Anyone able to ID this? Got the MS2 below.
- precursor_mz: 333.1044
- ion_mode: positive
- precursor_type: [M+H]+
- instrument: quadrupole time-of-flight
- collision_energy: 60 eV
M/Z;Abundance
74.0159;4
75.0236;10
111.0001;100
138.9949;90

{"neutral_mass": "332.0961", "fragments": "138.9949 C7H4ClO+, 111.0001 C6H4Cl+, 75.0236 C6H3+, 74.0159 C6H2+", "formula": "C14H21ClN2O3S", "rdbe": "5", "groups": "amide, sulfonamide, benzene ring, aryl chloride", "smiles": "CC(C)N(CCCNC(=O)c1ccccc1Cl)S(C)(=O)=O"}
